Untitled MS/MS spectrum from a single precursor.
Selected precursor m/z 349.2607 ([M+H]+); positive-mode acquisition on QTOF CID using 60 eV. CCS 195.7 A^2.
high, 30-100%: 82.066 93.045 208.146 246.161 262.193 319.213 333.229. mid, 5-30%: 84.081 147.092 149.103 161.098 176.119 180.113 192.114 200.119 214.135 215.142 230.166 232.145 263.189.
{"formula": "C19H32N4O2", "smiles": "COCc1cc(N2CCC(NC(=O)C(C)C)CC2)nc(C(C)(C)C)n1"}
